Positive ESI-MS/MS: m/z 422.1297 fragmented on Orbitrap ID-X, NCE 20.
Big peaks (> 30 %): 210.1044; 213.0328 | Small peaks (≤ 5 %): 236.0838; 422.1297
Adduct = [M+H]+
Candidate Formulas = C20H24ClN3O3S (-0.6 ppm), C15H24ClF4N3O2S (+2.5 ppm), C14H29Cl2N3O5S (+4.6 ppm); 97 CHNOPSFCl formulas within 5 ppm
Formula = C20H24ClN3O3S
Fragments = 213.0328 C8H9N2O3S+, 210.1044 C12H17ClN+
Name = 4-(4-chlorophenyl)-N-[(3-methanesulfonylpyridin-2-yl)methyl]-4-methylpiperidine-1-carboxamide
Smiles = CC1(c2ccc(Cl)cc2)CCN(C(=O)NCc2ncccc2S(C)(=O)=O)CC1
